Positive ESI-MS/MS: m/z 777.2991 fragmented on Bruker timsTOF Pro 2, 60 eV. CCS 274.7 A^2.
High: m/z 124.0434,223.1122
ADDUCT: [2M+H]+
FORMULA: C20H24N2O4S
GROUPS: sulfone, urea, benzene ring
SMILES: c12ccc(-c3ccc(CNC(=O)NCCS(C)(=O)=O)cc3)cc1CC(C)O2
NAME: 3-(2-methanesulfonylethyl)-1-{[4-(2-methyl-2,3-dihydro-1-benzofuran-5-yl)phenyl]methyl}urea
